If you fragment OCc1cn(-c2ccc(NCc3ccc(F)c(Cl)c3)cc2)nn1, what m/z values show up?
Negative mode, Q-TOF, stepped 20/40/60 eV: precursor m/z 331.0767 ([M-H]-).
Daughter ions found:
strong (>30%): 128.9911 [C6H3ClF-] 173.0719 273.0582 331.0782 [C16H13ClFN4O-]
medium (5-30%): 119.0609 143.0609 [C9H7N2-] 271.0458 303.0689
